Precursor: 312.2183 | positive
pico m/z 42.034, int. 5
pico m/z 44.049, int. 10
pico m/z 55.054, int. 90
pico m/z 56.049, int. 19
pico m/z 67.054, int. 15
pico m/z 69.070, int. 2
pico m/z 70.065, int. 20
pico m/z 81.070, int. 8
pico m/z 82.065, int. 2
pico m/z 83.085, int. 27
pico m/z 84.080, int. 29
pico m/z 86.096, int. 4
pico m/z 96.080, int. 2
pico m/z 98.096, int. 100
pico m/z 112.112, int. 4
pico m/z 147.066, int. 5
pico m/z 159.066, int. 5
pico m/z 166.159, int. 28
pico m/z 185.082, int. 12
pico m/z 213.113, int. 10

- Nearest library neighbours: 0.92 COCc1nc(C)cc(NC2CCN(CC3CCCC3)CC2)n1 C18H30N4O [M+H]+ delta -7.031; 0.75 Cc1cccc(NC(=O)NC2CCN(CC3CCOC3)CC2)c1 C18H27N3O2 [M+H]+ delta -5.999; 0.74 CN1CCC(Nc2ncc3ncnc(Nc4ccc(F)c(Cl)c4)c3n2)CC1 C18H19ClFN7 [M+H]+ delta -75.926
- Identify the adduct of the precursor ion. [M+H]+
- Formula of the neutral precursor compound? C18H25N5
- Ion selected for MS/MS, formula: C18H26N5+
- What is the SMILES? c1cc2c(NC3CCN(CC4CCCC4)CC3)ncnc2cn1
- Instrument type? Orbitrap ID-X
- CE: NCE 60%
